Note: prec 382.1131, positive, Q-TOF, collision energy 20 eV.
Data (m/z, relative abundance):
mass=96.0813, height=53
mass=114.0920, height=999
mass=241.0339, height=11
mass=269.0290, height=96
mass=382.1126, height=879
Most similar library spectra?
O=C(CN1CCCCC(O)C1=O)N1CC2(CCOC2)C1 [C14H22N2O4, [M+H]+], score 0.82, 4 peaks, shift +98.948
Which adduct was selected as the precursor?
[M+H]+
What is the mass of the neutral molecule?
381.1052
Candidate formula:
C17H24BrN3O2
Assigned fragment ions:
269.0290 C11H14BrN2O+, 114.0920 C6H12NO+, 96.0813 C6H10N+
Structure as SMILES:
CN1CC(O)CC1(C)C(=O)NC1CCN(c2ccccc2Br)C1
